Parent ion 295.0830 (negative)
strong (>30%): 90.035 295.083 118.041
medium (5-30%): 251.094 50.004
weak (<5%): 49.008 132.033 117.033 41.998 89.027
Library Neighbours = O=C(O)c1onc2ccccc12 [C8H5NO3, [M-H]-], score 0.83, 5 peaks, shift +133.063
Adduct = [M-H]-
Neutral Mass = 296.0909
Candidate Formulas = C15H12N4O3 (-2.2 ppm), C14H20Cl2F2 (-2.5 ppm), C12H18F2O4S (+3.0 ppm); 21 CHNOPSFCl formulas within 5 ppm
Formula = C15H12N4O3
Smiles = c1cc2n[nH]nc2cc1C(=O)NCc1cccc(C(=O)O)c1
Instrument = Orbitrap ID-X, MSn scans merged into one pseudo-MS2
Collision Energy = merged NCE 20/40/45/60
